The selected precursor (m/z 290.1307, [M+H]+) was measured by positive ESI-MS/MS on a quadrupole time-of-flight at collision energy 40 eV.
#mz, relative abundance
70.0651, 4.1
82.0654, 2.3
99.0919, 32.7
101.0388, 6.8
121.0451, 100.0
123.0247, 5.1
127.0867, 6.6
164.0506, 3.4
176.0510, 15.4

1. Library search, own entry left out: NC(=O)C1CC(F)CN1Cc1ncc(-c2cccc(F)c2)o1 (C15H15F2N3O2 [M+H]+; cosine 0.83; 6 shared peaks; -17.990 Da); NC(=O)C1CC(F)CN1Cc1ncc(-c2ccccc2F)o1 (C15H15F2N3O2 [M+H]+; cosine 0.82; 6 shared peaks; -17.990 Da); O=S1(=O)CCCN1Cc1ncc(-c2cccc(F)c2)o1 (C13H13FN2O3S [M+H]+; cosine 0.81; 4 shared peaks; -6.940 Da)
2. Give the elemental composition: C15H16FN3O2
3. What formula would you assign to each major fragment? 176.0510 C10H7FNO+; 127.0867 C6H11N2O+; 99.0919 C5H11N2+
4. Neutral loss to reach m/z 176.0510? C5H10N2O
5. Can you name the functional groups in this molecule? lactam; tertiary amine; benzene ring; piperazine; aryl fluoride
6. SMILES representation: CC1C(=O)NCCN1Cc1ncc(-c2cccc(F)c2)o1
